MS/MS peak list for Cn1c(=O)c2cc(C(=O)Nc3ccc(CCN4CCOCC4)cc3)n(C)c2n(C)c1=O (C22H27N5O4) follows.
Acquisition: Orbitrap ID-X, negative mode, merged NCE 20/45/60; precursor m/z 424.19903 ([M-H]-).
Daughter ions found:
strong, above 30% of base peak: 424.19894 [C22H26N5O4-], 135.05583, 177.05369 [C8H7N3O2-], 192.07724 [C9H10N3O2-], 162.06669 [C8H8N3O-]
medium, 5-30%: 166.09799 [C8H12N3O-], 176.04596 [C8H6N3O2-], 164.08225 [C8H10N3O-]
